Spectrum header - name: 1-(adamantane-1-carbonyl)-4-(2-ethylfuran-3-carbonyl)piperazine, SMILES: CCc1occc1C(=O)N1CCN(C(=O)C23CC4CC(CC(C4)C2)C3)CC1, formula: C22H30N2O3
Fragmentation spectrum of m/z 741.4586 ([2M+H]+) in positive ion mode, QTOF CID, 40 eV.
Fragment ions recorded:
135.1177:815[C10H15+] 163.1111:55[C11H15O+] 257.1554:85 371.2338:999[C22H31N2O3+]
CCS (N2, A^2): 280.2
